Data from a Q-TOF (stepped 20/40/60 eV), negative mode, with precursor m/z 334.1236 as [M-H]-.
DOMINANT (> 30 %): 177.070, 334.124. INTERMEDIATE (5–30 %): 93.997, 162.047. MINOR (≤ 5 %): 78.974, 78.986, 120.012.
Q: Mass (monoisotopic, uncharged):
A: 335.1304
Q: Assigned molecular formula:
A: C16H21N3O3S
Q: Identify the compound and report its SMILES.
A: CS(=O)(=O)NC1CCN(C(=O)CCc2ccc(C#N)cc2)CC1
